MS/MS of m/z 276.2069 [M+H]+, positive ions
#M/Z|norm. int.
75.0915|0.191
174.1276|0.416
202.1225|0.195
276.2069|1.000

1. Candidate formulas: C16H25N3O (-0.5 ppm), C13H26FN3O2 (-4.7 ppm)
2. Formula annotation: C16H25N3O
3. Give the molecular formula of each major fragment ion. 202.1225 C13H16NO+; 174.1276 C12H16N+; 75.0915 C3H11N2+
4. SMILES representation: CN(C)N(C)C(=O)C1(Cc2ccccc2)CCCNC1
5. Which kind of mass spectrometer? Orbitrap ID-X
6. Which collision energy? NCE 20
